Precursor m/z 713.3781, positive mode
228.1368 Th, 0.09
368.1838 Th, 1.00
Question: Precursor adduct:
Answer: [2M+Na]+
Question: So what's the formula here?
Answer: C20H27NO4
Question: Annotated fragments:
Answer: 368.1838 C20H27NNaO4+; 228.1368 C13H19NNaO+
Question: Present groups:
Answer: carboxylic acid; amide; methoxy; benzene ring
Question: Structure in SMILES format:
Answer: COc1ccccc1C1(CNC(=O)C2CCC(C(=O)O)C2)CCCC1
Question: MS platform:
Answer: Bruker timsTOF Pro 2
Question: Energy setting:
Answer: 60 eV
Question: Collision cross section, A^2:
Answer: 262.7
